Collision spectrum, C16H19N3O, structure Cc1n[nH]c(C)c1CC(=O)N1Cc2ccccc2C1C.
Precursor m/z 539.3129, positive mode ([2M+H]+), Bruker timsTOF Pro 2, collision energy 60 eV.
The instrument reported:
m/e, Abund %, assignment
109.077, 100, C6H9N2+
270.161, 76, C16H20N3O+
134.097, 41, C9H12N+
117.070, 40, C9H9+
137.068, 8, 
132.082, 6, C9H10N+
115.053, 5, C9H7+
CCS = 246.9
